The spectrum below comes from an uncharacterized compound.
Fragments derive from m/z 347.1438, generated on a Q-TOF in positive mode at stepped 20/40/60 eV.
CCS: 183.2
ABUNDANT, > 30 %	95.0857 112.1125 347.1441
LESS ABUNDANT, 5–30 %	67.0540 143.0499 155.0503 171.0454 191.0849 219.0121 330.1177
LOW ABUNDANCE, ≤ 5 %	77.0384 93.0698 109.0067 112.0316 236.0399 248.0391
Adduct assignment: [M+H]+. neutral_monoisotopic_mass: 346.1363. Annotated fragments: 155.0503 C8H8FO2+, 112.1125 C7H14N+, 95.0857 C7H11+. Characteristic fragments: 77.0384 = phenyl. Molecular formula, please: C15H23FN2O4S. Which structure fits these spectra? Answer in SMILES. COc1cc(F)c(S(=O)(=O)NC2CCCCC2CN)cc1OC.
